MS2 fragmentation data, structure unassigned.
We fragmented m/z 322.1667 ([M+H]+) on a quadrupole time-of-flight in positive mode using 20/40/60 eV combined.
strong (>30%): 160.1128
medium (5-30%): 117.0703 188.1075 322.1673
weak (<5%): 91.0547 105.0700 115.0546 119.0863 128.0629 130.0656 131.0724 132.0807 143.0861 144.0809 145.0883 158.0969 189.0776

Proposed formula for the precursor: C18H20N5O+. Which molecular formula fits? C18H19N5O. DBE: 12. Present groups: amide; tertiary amine; benzene ring; pyrazole; pyrimidine. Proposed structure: CC(C(=O)Nc1ccnc2ccnn12)N1CCc2ccccc2C1.
